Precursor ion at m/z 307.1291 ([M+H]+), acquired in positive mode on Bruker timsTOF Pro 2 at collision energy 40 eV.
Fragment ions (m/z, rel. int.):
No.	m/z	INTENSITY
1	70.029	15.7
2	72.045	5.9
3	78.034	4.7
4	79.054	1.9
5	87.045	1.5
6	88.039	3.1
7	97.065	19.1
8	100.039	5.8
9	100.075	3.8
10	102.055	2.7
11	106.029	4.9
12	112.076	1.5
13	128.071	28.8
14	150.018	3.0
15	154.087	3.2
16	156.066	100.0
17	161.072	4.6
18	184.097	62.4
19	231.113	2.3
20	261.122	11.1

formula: C15H18N2O5
smiles: O=C(O)c1ccc(C(=O)N2CCOC3(CCOCC3)C2)cn1
